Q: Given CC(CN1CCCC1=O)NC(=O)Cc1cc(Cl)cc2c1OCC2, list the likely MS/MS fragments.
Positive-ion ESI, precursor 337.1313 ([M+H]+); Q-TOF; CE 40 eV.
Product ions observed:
strong (>30%): 126.092 167.027
medium (5-30%): 139.032
weak (<5%): 125.108 98.098 143.119 252.079
Ion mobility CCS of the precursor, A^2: 180.1
